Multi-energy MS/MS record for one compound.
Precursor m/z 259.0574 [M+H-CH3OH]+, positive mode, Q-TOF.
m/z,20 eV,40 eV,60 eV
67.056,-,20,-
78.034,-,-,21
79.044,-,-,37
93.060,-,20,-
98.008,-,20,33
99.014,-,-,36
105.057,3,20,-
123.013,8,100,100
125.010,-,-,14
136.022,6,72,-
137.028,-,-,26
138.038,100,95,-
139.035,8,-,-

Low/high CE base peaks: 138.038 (C7H8NS+) / 123.013 (C6H5NS+).
fragments: 138.038 C7H8NS+, 137.028 C7H7NS+, 136.022 C7H6NS+, 123.013 C6H5NS+, 99.014 C4H5NS+
formula: C11H18N2O3S2
name: N-[cyclopropyl(1,3-thiazol-2-yl)methyl]-2-methoxypropane-1-sulfonamide
smiles: s1ccnc1C(NS(=O)(=O)CC(C)OC)C1CC1
